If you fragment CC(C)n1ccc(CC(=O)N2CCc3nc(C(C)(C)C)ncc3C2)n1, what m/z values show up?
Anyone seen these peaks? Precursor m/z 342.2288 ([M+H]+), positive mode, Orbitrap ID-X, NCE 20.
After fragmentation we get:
[123.0912 (47), 128.1429 (252), 134.0958 (34), 151.0861 (62), 172.0756 (105), 175.1228 (69), 192.1491 (152), 214.0646 (27), 215.0814 (147), 342.2286 (999)]
